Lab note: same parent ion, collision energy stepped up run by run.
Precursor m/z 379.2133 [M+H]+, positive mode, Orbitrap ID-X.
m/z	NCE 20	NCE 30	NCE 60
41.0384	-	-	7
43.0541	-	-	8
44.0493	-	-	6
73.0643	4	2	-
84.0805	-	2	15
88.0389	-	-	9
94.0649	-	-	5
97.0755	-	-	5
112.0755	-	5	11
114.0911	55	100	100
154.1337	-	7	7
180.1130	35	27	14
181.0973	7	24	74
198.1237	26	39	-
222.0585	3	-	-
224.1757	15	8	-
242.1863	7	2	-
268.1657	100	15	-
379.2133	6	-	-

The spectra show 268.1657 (C13H22N3O3+) as the strongest signal at low energy, with 114.0911 (C6H12NO+) taking its place at high energy.
Question: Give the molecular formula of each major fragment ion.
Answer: 268.1657 C13H22N3O3+; 224.1757 C12H22N3O+; 198.1237 C9H16N3O2+; 181.0973 C9H13N2O2+; 180.1130 C9H14N3O+; 114.0911 C6H12NO+; 112.0755 C6H10NO+; 84.0805 C5H10N+
Question: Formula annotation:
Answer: C19H27FN4O3
Question: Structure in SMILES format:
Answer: CC(C)C(=O)NCCNC(=O)C1CCCN(C(=O)Nc2ccccc2F)C1
